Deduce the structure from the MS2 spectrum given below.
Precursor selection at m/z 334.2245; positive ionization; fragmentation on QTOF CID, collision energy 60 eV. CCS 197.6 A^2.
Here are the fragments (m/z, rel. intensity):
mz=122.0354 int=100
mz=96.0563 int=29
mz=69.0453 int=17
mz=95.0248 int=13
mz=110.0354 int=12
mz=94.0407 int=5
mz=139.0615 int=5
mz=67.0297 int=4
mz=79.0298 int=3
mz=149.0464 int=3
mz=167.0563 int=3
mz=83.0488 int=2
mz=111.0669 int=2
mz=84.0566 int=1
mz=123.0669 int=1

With [M+H]+ as the ion type, we get M = 334.2245 - 1.0073 = 333.2172.
There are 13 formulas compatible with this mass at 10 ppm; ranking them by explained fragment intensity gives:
C17H27N5O2 +2.2 ppm, 100%
C12H28ClN9 +4.8 ppm, 95%
C15H26F3N5 +9.6 ppm, 92%
C12H25F2N9 -8.6 ppm, 41%
C14H28FN5O3 -1.2 ppm, 40%
Looks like C17H27N5O2 is the answer: fragments fit, +2.2 ppm, RDBE 7.
Fragment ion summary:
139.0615 C5H7N4O+, loss of C12H21NO
122.0354 C5H4N3O+, loss of C12H24N2O
110.0354 C4H4N3O+, loss of C13H24N2O
96.0563 C4H6N3+, loss of C13H22N2O2
95.0248 C4H3N2O+, loss of C13H25N3O
94.0407 C4H4N3+, loss of C13H24N2O2
79.0298 C4H3N2+, loss of C13H25N3O2
69.0453 C3H5N2+, loss of C14H23N3O2
67.0297 C3H3N2+, loss of C14H25N3O2
Pieces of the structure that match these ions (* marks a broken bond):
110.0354 *C(=O)Nc1cnn(*)c1
96.0563 *Cn1cc(N*)cn1
94.0407 *Cn1cc(N*)cn1
79.0298 *Cn1cc(*)cn1
The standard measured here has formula C17H27N5O2 and structure n1cc(NC(=O)NC(CC)CC=C)cn1CC(=O)NC1CCCC1.
